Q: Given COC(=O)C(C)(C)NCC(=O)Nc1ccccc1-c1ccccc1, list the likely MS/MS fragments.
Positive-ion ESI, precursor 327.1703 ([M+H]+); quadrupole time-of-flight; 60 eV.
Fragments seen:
TALL, over 30%:
70.065
MEDIUM, 5 to 30%:
73.065; 102.091; 152.062; 153.070; 169.088; 170.097
SHORT, up to 5%:
72.081; 128.063; 143.085; 165.070; 180.081
